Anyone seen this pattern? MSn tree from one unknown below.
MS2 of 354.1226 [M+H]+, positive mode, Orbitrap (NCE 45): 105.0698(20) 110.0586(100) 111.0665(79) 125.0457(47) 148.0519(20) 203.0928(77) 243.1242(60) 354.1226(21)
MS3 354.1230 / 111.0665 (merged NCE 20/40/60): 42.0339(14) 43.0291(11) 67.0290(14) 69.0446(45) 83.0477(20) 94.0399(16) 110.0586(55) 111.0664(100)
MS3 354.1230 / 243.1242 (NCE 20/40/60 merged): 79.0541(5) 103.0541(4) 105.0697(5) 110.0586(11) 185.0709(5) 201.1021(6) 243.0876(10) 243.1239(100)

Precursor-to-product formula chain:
C14H20N5O4S+, minus C10H13NO4S gives C4H7N4+
C14H20N5O4S+, minus CH5NO3S gives C13H15N4O+
formula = C14H19N5O4S
smiles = COc1cc(C(C)C)c(Oc2cnc(N)nc2N)cc1S(N)(=O)=O
name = Gefapixant
